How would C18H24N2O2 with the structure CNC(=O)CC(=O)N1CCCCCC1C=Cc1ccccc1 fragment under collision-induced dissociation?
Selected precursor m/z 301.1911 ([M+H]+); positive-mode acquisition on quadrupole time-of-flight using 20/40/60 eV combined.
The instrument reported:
mz_array = [81.0708,91.0552,100.0400,115.0551,117.0704,127.0552,128.0628,129.0700,131.0863,143.0864,185.1331,202.1599,228.1390,270.1497,283.1816,301.1920]
intensity_array = [7,52,19,33,100,8,39,46,6,45,34,35,12,7,22,41]
Collision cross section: 178.9
